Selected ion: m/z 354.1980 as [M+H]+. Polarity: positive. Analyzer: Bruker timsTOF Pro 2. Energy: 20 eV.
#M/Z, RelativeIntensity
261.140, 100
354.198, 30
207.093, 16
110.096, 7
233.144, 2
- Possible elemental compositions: C21H24FN3O (+1.1 ppm), C13H23N9O3 (-4.7 ppm), C10H24FN9O4 (-7.9 ppm); 35 CHNOPSFCl formulas within 10 ppm
- Write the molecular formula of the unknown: C21H24FN3O
- Which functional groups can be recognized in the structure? lactam, tertiary amine, aniline nitrogen, benzene ring, piperidine, aryl fluoride
- Give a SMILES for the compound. O=C1C(N2CCC(Nc3ccccc3)CC2)CCN1c1ccccc1F
